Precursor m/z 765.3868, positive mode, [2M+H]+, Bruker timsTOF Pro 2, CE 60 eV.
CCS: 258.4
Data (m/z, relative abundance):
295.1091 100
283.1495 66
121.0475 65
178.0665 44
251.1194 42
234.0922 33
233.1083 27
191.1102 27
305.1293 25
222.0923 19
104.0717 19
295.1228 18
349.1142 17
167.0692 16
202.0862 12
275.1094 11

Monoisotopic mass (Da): 382.1904
Predicted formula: C19H27FN2O5
Can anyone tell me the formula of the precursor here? C38H55F2N4O10+
RDBE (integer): 7
Structure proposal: COC(C)(C(=O)NCC1(O)CN(C(=O)OC(C)(C)C)C1)c1ccccc1F
